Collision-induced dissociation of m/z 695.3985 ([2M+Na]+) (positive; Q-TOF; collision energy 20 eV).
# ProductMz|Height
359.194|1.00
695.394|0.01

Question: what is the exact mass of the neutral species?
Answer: 336.2049
Question: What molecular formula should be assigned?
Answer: C18H28N2O4
Question: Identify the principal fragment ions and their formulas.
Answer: 359.194 C18H28N2NaO4+
